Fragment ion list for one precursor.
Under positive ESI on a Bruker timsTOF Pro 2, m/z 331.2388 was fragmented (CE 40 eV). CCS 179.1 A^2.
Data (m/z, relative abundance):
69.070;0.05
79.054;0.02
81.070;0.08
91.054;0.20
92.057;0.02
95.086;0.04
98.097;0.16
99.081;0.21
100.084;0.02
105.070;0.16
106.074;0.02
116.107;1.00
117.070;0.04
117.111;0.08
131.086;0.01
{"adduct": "[M+H]+", "formula": "C20H30N2O2", "smiles": "CC(NC(=O)NCCC1CCOC1)C1(c2ccccc2)CCCC1"}
